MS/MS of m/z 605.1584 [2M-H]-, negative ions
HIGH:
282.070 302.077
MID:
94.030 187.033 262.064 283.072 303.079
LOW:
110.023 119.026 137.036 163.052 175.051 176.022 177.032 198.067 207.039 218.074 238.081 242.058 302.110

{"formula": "C12H12F3N3O3", "fragments": "262.064 C12H9FN3O3-, 187.033 C7H5F2N2O2-, 163.052 C8H7N2O2-, 110.023 C3H3F3N-, 94.030 C5H4NO-", "smiles": "O=C(NC1CCN(CC(F)(F)F)C1=O)c1cncc(O)c1", "name": "5-hydroxy-N-[2-oxo-1-(2,2,2-trifluoroethyl)pyrrolidin-3-yl]pyridine-3-carboxamide", "instrument": "Bruker timsTOF Pro 2", "collision_energy": "60 eV", "ccs": "218.9"}
